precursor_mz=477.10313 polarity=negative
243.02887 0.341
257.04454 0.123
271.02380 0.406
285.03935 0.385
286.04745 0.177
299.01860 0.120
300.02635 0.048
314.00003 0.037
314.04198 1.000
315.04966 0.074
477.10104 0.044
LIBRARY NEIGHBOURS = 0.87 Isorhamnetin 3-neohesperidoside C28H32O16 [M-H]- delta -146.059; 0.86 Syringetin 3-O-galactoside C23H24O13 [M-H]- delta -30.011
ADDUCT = [M-H]-
NEUTRAL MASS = 478.1111
FORMULA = C22H22O12
PRECURSOR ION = C22H21O12-
FRAGMENTS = 314.04198 C16H10O7-, 285.03935 C15H9O6-, 271.02380 C14H7O6-
NP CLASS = Shikimates and Phenylpropanoids > Flavonoids > Flavonols
GROUPS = phenol, alcohol, methoxy, glycoside, benzene ring
NAME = isorhamnetin-3-O-glucoside
SMILES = COc1cc(-c2oc3cc(O)cc(O)c3c(=O)c2OC2OC(CO)C(O)C(O)C2O)ccc1O
INSTRUMENT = Orbitrap ID-X
COLLISION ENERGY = NCE 45%
